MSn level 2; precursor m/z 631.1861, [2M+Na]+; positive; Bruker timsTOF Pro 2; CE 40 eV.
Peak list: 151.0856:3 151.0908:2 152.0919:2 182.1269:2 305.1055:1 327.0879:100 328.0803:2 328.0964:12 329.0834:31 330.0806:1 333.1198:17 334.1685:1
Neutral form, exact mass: 304.0979. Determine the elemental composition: C16H17ClN2O2. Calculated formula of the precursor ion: C32H34Cl2N4NaO4+. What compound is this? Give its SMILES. COc1ccc(Cl)cc1CNc1ccc(C(N)=O)c(C)c1.
